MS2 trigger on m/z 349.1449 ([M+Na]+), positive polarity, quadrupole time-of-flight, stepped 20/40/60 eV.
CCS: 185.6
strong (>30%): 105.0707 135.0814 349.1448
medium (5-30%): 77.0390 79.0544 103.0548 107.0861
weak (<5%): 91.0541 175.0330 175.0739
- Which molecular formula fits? C17H26O4S
- Inferred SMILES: COc1ccc(C)cc1CS(=O)(=O)CC1(O)CCC(C)CC1
